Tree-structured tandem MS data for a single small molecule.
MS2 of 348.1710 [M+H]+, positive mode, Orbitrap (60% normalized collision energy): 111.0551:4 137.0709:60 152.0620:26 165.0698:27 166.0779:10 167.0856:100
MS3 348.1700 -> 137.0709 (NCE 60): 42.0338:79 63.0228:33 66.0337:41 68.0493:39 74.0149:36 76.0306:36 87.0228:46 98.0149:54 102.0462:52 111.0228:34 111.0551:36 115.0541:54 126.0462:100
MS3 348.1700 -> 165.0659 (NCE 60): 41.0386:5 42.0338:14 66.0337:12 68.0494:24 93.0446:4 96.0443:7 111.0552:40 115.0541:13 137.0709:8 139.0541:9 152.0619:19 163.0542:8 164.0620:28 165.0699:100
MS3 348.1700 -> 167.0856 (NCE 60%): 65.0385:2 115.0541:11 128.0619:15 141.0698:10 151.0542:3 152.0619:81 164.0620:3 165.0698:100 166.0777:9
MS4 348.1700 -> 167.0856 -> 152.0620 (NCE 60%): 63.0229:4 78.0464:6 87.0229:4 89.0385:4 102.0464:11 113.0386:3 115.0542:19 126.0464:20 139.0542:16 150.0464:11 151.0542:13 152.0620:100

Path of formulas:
C21H22N3O2+ -(C14H13NO)-> C7H9N2O+
C21H22N3O2+ -(C13H13N)-> C8H9N2O2+
C21H22N3O2+ -(C8H11N3O2)-> C13H11+ -(CH3)-> C12H8+
{"formula": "C21H21N3O2", "smiles": "Cc1ccc(=O)n(C(C)C(=O)NC(c2ccccc2)c2ccccc2)n1"}
